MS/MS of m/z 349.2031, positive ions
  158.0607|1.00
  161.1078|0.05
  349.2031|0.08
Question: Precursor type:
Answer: [M+H]+
Question: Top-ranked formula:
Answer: C21H24N4O
Question: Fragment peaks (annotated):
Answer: 161.1078 C10H13N2+, 158.0607 C10H8NO+
Question: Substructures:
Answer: amide, benzene ring, pyridine, indole, piperidine
Question: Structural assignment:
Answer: CN(C(=O)c1cn(C)c2ccccc12)C1CCN(c2ccccn2)CC1
Question: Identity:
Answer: N,1-dimethyl-N-[1-(pyridin-2-yl)piperidin-4-yl]-1H-indole-3-carboxamide
Question: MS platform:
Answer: Bruker timsTOF Pro 2
Question: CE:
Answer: 20 eV
Question: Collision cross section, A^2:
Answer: 186.2
